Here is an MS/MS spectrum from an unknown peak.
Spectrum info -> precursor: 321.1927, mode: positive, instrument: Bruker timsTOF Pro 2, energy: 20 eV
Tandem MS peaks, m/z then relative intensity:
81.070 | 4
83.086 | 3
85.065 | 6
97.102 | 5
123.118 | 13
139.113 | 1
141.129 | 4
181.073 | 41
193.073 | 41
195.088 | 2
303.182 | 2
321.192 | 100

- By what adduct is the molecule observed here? [M+H]+
- Elemental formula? C16H24N4O3
- Substructures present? nitrile; pyrimidine
- Propose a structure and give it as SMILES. Cn1c(NCC2CCOC2C(C)(C)C)c(C#N)c(=O)n(C)c1=O
